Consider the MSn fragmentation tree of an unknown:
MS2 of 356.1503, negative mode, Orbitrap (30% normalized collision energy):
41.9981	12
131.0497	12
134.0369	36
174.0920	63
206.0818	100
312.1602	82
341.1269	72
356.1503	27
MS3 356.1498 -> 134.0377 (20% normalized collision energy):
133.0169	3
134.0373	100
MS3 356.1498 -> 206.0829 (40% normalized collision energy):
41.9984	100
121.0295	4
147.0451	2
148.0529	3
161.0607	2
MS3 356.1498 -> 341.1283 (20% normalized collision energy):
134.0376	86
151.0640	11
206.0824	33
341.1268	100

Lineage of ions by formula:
C20H22NO5- -(C12H16NO3)-> C8H6O2-
C20H22NO5- -(C9H10O2)-> C11H12NO3-
C20H22NO5- -(CH3)-> C19H19NO5-
adduct: [M-H]-
formula: C20H23NO5
name: 4-(2-{[1-(2,5-dimethoxyphenyl)ethyl]carbamoyl}ethyl)benzoic acid
smiles: c1cc(OC)c(C(C)NC(=O)CCc2ccc(C(=O)O)cc2)cc1OC
